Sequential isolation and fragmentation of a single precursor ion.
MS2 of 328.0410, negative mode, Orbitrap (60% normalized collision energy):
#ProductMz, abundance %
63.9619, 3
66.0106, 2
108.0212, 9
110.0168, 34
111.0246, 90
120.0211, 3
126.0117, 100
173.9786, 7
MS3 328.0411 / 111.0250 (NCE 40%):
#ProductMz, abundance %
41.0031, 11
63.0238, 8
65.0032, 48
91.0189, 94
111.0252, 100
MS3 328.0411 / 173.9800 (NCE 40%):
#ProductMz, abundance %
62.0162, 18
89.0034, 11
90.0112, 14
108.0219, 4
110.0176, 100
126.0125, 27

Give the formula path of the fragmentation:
C12H11FN3O5S-, minus C6H7N3O4S gives C6H4FO-
C12H11FN3O5S-, minus C6H8N3O2 gives C6H3FO3S-
1. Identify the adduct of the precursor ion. [M-H]-
2. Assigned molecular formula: C12H12FN3O5S
3. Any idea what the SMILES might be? Cn1ccc(NS(=O)(=O)c2ccc(OCC(=O)O)c(F)c2)n1
4. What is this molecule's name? 2-{2-fluoro-4-[(1-methyl-1H-pyrazol-3-yl)sulfamoyl]phenoxy}acetic acid
